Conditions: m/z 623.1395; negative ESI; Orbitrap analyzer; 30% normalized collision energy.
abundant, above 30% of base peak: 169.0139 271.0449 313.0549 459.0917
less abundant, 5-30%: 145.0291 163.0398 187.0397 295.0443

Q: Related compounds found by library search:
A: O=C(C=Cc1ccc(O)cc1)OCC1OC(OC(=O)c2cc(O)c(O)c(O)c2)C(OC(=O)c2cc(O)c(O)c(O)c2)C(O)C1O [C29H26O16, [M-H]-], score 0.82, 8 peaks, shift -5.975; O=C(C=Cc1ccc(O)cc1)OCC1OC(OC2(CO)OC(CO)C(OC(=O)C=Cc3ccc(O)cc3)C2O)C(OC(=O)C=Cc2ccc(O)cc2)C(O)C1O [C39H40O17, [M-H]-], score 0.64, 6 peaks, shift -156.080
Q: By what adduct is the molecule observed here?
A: [M-H]-
Q: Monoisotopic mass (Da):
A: 624.1479
Q: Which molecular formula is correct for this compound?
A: C31H28O14
Q: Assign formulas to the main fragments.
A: 459.0917 C22H19O11-; 313.0549 C13H13O9-; 271.0449 C11H11O8-; 169.0139 C7H5O5-; 145.0291 C9H5O2-
Q: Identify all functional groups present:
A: ester; phenol; alcohol; glycoside; benzene ring
Q: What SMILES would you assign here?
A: O=C(C=Cc1ccc(O)cc1)OCC1OC(OC(=O)c2cc(O)c(O)c(O)c2)C(OC(=O)C=Cc2ccc(O)cc2)C(O)C1O
